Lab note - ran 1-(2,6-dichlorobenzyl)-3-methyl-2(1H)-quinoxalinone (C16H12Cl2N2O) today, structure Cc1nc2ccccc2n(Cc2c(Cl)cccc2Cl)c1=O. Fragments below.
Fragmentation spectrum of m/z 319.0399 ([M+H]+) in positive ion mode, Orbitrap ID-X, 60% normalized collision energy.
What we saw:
84.959 5
122.999 4 C7H4Cl+
131.060 3 C8H7N2+
132.068 20 C8H8N2+
158.976 100 C7H5Cl2+
160.063 20 C9H8N2O+
